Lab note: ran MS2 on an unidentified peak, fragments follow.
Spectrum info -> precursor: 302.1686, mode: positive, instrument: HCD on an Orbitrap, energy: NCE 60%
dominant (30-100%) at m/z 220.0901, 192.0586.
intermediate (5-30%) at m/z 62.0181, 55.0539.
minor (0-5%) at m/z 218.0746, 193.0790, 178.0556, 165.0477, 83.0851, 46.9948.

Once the [M+H]+ adduct is accounted for, M = 302.1686 - 1.0073 = 301.1613 Da.
For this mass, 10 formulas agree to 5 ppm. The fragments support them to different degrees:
C17H23N3S +0.2 ppm, 100%
C9H19N9O3 +0.8 ppm, 94%
C7H21F2N9S +1.5 ppm, 98%
Equal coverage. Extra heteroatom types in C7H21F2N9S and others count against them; C17H23N3S stands (+0.2 ppm, RDBE 8).
Can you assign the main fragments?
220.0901 C11H14N3S+, loss of C6H10
218.0746 C11H12N3S+, loss of C6H12
192.0586 C9H10N3S+, loss of C8H14
178.0556 C9H10N2S+, loss of C8H14N
55.0539 C4H7+, loss of C13H17N3S
Cleaved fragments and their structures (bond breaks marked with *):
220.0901 *N(C)c1ncnc2sc3c(c12)CCCC3
218.0746 *N(C)c1ncnc2sc3c(c12)CCCC3
The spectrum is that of GNF-Pf-4654, C17H23N3S, SMILES CN(c1ncnc2sc3c(c12)CCCC3)C1CCCCC1.
